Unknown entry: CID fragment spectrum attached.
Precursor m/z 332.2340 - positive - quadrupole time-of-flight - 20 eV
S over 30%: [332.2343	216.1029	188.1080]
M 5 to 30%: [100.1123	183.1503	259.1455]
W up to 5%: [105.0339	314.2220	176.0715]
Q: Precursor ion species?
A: [M+H]+
Q: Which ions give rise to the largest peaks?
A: 259.1455 C15H19N2O2+; 216.1029 C13H14NO2+; 188.1080 C12H14NO+; 183.1503 C10H19N2O+; 100.1123 C6H14N+
Q: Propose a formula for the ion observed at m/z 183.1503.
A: C10H19N2O+
Q: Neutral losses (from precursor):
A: C4H11N (diethylamine) to 259.1455
Q: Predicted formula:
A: C19H29N3O2
Q: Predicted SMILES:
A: CCN(CC)CCNC(=O)C1CCCCN1C(=O)c1ccccc1
Q: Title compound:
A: 1-benzoyl-N-[2-(diethylamino)ethyl]piperidine-2-carboxamide
